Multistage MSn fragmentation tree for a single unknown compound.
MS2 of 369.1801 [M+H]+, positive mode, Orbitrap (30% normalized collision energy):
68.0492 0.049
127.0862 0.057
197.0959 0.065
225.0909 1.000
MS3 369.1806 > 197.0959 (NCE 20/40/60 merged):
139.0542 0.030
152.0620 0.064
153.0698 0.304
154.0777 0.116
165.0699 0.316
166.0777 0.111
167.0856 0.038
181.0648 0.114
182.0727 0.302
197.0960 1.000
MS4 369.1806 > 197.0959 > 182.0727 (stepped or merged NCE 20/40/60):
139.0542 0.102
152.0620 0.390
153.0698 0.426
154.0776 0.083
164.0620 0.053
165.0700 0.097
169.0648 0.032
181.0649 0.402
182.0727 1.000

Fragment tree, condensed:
C21H25N2O4+ -(C7H12N2O3)-> C14H13O+ -(CH3)-> C13H10O+
FORMULA	C21H24N2O4
SMILES	COc1ccc(-c2ccccc2C)c(C(=O)N2CC(O)C(CC(N)=O)C2)c1
